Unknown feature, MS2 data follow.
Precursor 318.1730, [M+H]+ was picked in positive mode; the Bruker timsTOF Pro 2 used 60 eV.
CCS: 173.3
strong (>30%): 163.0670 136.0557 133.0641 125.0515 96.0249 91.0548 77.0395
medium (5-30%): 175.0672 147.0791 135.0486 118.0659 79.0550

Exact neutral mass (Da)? 317.1652. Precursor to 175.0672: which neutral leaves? C6H13N3O. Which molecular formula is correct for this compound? C16H20FN5O. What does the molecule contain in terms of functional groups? methoxy; aniline nitrogen; pyridine; pyrrolidine; aryl fluoride. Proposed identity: 2-[(3R,4R)-3-cyclopropyl-4-[3-(methoxymethyl)-1H-1,2,4-triazol-5-yl]pyrrolidin-1-yl]-3-fluoropyridine. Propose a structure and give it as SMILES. COCc1n[nH]c(C2CN(c3ncccc3F)CC2C2CC2)n1.
